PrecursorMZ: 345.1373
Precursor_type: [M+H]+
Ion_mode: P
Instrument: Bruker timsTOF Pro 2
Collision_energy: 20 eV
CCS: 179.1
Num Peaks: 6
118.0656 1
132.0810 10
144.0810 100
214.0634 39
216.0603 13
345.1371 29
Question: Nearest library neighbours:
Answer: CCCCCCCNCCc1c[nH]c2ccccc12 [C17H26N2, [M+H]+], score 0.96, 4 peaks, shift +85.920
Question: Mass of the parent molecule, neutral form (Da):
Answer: 344.1292
Question: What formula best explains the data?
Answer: C19H21ClN2O2
Question: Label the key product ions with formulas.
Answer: 214.0634 C10H13ClNO2+, 144.0810 C10H10N+, 132.0810 C9H10N+
Question: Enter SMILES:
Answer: OC(CNCCc1c[nH]c2ccccc12)COc1ccc(Cl)cc1
